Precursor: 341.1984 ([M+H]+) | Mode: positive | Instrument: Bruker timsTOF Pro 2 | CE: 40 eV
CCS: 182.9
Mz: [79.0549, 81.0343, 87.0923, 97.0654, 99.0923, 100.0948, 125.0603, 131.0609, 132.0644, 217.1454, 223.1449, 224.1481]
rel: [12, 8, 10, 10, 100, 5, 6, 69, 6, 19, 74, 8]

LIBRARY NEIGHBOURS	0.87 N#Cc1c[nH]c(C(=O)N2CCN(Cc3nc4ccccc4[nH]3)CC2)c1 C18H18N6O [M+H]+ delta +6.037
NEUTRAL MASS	340.1899
FORMULA	C19H24N4O2
FRAGMENTS	223.1449 C12H19N2O2+, 217.1454 C12H17N4+, 131.0609 C8H7N2+, 99.0923 C5H11N2+, 79.0549 C6H7+
SMILES	O=C(C1CC2CCC1O2)N1CCN(Cc2nc3ccccc3[nH]2)CC1
